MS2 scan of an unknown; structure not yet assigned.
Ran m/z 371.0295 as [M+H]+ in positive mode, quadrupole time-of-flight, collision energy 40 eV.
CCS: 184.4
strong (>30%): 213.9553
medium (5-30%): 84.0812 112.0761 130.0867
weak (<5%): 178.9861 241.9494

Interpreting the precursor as [M+H]+ gives M = 371.0295 - 1.0073, i.e. 370.0222 Da.
Formula: C15H15ClN2O3S2, +2.6 ppm, RDBE 9 (one of 198 candidates at 10 ppm).
Interpreting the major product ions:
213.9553 C8H5ClNS2+, loss of C7H11NO3
178.9861 C8H5NS2+, loss of C7H11ClNO3
130.0867 C6H12NO2+, loss of C9H4ClNOS2
112.0761 C6H10NO+, loss of C9H6ClNO2S2
84.0812 C5H10N+, loss of C10H6ClNO3S2; tetrahydropyridinium (piperidine type)
Observed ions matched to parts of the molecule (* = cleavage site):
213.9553 *Cc1csc(-c2ccc(Cl)s2)n1
178.9861 *Cc1csc(-c2ccc(*)s2)n1
130.0867 *N1CCC(C(=O)O)CC1
84.0812 *C1CCN(*)CC1
Conclusion: 1-{2-[2-(5-chlorothiophen-2-yl)-1,3-thiazol-4-yl]acetyl}piperidine-4-carboxylic acid, C15H15ClN2O3S2, OC(=O)C1CCN(C(=O)Cc2csc(-c3ccc(Cl)s3)n2)CC1.
